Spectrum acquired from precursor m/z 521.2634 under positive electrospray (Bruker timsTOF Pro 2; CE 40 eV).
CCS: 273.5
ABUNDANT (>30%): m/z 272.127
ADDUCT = [2M+Na]+
FORMULA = C14H19NO3
